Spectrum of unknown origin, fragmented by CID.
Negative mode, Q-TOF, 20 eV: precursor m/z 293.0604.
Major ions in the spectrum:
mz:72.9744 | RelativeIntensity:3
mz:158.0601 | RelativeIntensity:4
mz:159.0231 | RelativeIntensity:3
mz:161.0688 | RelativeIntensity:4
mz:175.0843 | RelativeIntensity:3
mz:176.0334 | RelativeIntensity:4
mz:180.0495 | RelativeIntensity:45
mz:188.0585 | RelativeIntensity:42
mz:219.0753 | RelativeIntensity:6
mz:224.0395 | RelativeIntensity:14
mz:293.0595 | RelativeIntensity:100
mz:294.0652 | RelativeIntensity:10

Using [M-H]-, the arithmetic 293.0604 + 1.0073 gives 294.0677 Da for M.
Candidate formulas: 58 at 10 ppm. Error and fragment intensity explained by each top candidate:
C13H14N2O4S +0.8 ppm, 93%
C8H14F4N2O3S +5.3 ppm, 90%
C9H13F2N4O3P -5.6 ppm, 91%
Peak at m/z 72.9744: consistent with C2HOS- from C13H14N2O4S, impossible for C9H13F2N4O3P.
C13H14N2O4S (+0.8 ppm, RDBE 8) gives the best fit to the product ions.
Main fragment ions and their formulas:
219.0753 C11H11N2O3-, loss of C2H2OS
188.0585 C10H8N2O2-, loss of C3H5O2S
176.0334 C9H6NO3-, loss of C4H7NOS
158.0601 C10H8NO-, loss of C3H5NO3S
Substructure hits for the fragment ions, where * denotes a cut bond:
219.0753 *CN(*)CC(=O)NCc1cccc(C(=O)O)c1
176.0334 *C(=O)NCc1cccc(C(=O)O)c1
Our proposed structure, O=C(CN1CSCC1=O)NCc1cccc(C(=O)O)c1, matches the formula C13H14N2O4S.
